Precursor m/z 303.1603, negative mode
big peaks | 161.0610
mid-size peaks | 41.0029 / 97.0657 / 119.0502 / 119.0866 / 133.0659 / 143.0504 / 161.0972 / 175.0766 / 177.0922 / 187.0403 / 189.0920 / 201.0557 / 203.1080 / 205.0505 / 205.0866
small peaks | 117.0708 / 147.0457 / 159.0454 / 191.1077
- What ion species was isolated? [M-H]-
- Possible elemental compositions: C18H24O4 (+0.4 ppm), C11H24N6O2S (-1.9 ppm), C19H25FS (+4.9 ppm); 12 CHNOPSFCl formulas within 5 ppm
- What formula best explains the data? C18H24O4
- What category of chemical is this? Benzoic acids and derivatives
- Compound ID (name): (R)-7-butyl-6,8-dihydroxy-3-[(3E)-pent-3-en-1-yl]-3,4-dihydroisochromen-1-one
- Translate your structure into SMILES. CC=CCCC1Cc2cc(O)c(CCCC)c(O)c2C(=O)O1
- Organisms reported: Crassocephalum crepidioides
- Which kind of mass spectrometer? Orbitrap ID-X
- Collision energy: NCE 60%
